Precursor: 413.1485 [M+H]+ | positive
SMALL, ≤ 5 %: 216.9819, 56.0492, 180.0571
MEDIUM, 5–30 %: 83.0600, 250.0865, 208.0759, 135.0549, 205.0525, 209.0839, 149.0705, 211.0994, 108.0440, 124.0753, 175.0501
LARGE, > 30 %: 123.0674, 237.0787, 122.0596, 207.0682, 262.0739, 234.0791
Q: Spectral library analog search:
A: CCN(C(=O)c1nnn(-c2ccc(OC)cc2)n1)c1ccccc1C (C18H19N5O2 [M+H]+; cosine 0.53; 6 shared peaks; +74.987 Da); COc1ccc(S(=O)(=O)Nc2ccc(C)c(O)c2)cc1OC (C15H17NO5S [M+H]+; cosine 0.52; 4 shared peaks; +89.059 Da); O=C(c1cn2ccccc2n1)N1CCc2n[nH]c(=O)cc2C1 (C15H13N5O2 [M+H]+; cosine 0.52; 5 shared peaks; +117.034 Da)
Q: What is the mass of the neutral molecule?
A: 412.1415
Q: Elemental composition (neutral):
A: C20H21ClN6O2
Q: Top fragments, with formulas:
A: 237.0787 C12H14ClN2O+, 207.0682 C11H12ClN2+, 83.0600 C4H7N2+
Q: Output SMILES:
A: COc1ccc(-n2nnc(C(=O)N3CCN(c4cc(Cl)ccc4C)CC3)n2)cc1
Q: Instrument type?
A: Orbitrap ID-X
Q: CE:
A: 30% (normalized)
